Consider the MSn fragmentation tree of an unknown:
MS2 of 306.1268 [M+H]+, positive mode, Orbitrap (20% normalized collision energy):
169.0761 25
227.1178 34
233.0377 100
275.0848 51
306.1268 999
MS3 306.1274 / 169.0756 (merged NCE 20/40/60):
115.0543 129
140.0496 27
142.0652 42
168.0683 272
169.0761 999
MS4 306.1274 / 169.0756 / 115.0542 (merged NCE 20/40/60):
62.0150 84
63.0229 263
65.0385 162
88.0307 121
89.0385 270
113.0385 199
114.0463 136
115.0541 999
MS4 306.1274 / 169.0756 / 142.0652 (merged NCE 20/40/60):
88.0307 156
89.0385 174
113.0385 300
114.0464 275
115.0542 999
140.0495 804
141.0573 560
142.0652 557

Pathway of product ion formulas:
C15H20N3O2S+, minus C4H11NO2S gives C11H9N2+, minus C2H2N2 gives C9H7+
C15H20N3O2S+, minus C4H11NO2S gives C11H9N2+, minus CHN gives C10H8N+
1. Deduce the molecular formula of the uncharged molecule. C15H19N3O2S
2. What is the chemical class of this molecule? Pyridinesulfonamides
3. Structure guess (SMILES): CNS(=O)(=O)c1cccnc1Nc1cccc(C(C)C)c1
